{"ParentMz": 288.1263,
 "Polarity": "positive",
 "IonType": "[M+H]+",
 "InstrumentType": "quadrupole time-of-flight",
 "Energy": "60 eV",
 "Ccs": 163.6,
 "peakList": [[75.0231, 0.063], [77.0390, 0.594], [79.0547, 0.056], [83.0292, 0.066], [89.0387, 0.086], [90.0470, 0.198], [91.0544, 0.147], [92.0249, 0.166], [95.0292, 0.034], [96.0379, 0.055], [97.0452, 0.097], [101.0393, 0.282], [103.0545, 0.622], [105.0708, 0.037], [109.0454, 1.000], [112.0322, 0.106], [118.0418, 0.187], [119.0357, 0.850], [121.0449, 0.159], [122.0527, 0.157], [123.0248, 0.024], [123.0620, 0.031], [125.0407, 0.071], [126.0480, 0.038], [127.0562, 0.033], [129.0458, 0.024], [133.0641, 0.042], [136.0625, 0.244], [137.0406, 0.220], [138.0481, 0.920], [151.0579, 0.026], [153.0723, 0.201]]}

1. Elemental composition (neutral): C14H14FN5O
2. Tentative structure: COc1ccc(C(C)Nc2ncnc3nc[nH]c23)cc1F
3. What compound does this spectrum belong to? N-[1-(3-fluoro-4-methoxyphenyl)ethyl]-7H-purin-6-amine
